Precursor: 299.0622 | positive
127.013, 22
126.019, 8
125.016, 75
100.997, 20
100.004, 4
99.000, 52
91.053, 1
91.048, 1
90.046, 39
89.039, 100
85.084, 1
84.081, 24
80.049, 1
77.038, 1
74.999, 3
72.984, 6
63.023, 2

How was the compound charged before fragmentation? [M+H]+
Formula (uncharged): C13H15ClN2O2S
Functional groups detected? nitrile; sulfonamide; benzene ring; aryl chloride
Deduced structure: Cc1ccc(Cl)c(S(=O)(=O)N(C)C2(C#N)CCC2)c1
Which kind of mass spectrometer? Bruker timsTOF Pro 2
Which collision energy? 60 eV
Collision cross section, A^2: 172.2
